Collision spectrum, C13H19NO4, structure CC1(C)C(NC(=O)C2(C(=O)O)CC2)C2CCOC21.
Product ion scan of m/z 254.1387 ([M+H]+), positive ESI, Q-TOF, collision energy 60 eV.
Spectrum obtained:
ions = [
    (108.080,14),
    (106.065,16),
    (105.070,29),
    (95.048,24),
    (95.014,19),
    (91.055,100),
    (79.055,87),
    (77.039,60),
    (67.055,21),
    (65.038,18)
]
